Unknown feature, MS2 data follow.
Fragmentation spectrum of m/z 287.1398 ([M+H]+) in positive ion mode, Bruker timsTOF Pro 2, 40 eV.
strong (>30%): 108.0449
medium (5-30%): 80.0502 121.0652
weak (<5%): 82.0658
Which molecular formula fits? C16H18N2O3
Q: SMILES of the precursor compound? COC(=O)CC(NC(=O)c1c[nH]cc1C)c1ccccc1
